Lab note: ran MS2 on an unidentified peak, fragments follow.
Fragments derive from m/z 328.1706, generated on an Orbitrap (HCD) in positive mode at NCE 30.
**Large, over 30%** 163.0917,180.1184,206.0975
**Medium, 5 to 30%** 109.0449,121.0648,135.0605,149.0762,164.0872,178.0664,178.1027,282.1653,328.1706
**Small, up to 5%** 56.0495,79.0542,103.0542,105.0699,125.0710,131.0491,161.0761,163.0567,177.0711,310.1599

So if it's [M+H]+, the molecule itself is 328.1706 - 1.0073 = 327.1633 Da.
With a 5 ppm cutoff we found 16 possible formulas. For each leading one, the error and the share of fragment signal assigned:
C20H22FNO2 -0.4 ppm, 99%
C10H20F3N7O2 +0.8 ppm, 80%
C15H23ClFN5 +2.2 ppm, 54%
C17H23F2NO3 -3.9 ppm, 95%
C13H19F2N7O +4.3 ppm, 95%
Chosen: C20H22FNO2. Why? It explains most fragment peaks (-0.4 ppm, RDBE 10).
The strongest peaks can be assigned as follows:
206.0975 C12H13FNO+, loss of C8H10O
180.1184 C11H15FN+, loss of C9H8O2
178.1027 C11H13FN+, loss of C9H10O2
163.0917 C11H12F+, loss of C9H11NO2
121.0648 C8H9O+, loss of C12H14FNO
Bond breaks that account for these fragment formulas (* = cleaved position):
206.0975 *C(=O)N1CCC(c2ccc(F)cc2)CC1
180.1184 *N1CCC(c2ccc(F)cc2)CC1
178.1027 *N1CCC(c2ccc(F)cc2)CC1
163.0917 *CCC(CC*)c1ccc(F)cc1
Compound: O=C(C(O)Cc1ccccc1)N1CCC(c2ccc(F)cc2)CC1; Formula: C20H22FNO2
